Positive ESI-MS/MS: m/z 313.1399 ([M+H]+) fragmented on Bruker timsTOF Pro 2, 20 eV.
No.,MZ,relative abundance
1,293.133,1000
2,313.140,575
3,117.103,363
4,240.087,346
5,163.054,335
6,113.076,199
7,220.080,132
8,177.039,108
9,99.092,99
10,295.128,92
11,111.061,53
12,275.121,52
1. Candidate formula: C12H22F2N2O3S
2. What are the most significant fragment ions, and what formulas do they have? 293.133 C12H22FN2O3S+; 240.087 C9H16F2NO2S+; 163.054 C5H11N2O2S+; 117.103 C5H13N2O+; 113.076 C7H10F+
3. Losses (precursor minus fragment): FH (hydrogen fluoride) to 293.133
4. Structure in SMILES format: N(CC)C(=O)C(C)NS(=O)(=O)CC1CCC(F)(F)CC1
